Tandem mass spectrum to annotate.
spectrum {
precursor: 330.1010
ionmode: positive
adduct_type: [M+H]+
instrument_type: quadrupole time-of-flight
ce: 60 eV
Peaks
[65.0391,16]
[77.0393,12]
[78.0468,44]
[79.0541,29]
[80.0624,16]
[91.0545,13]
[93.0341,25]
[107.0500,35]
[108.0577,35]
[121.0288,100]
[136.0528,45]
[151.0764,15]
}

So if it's [M+H]+, the molecule itself is 330.1010 - 1.0073 = 329.0937 Da.
For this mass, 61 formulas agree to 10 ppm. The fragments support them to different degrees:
C10H16ClN9S -0.2 ppm, 100%
C12H13F2N5O4 +0.5 ppm, 100%
C14H19NO6S +1.3 ppm, 100%
C17H16ClN3O2 +1.9 ppm, 100%
The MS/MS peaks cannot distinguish C14H19NO6S from C10H16ClN9S. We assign C14H19NO6S (+1.3 ppm error, RDBE 6).
Main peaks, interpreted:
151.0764 C9H11O2+, loss of C5H9NO4S
136.0528 C8H8O2+, loss of C6H12NO4S
108.0577 C7H8O+, loss of C7H12NO5S
107.0500 C7H7O+, loss of C7H13NO5S
65.0391 C5H5+, loss of C9H15NO6S
Fragment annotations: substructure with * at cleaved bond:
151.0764 *c1cc(OC)c(OC)cc1C
Answer: C14H19NO6S, COc1cc(C)c(S(=O)(=O)N2CCCC2C(=O)O)cc1OC
